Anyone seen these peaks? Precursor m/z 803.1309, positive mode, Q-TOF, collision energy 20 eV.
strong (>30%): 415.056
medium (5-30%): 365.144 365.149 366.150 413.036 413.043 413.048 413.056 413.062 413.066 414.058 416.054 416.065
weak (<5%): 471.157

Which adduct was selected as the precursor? [2M+Na]+. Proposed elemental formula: C17H19BrN4O2. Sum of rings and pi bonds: 10.
